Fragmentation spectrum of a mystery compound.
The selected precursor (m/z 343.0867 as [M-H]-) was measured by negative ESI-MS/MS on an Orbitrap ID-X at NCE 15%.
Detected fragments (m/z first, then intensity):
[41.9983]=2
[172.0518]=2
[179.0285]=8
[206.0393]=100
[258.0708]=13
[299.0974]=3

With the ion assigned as [M-H]-, the free molecule has mass 343.0867 + 1.0073 = 344.0940.
Mass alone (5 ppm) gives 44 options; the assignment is C16H16N4O3S, error -1.0 ppm, RDBE 11.
Key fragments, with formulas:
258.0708 C13H12N3OS-, loss of C3H3NO2
206.0393 C9H8N3OS-, loss of C7H7NO2
179.0285 C8H7N2OS-, loss of C8H8N2O2
Likely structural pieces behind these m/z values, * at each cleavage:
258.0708 *C(C(=O)NCc1nc(C)cs1)N(*)c1ccccc1
179.0285 *CC(*)C(=O)NCc1nc(C)cs1
This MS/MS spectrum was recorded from Cc1csc(CNC(=O)C2CC(C(=O)O)=NN2c2ccccc2)n1, which has the formula C16H16N4O3S.
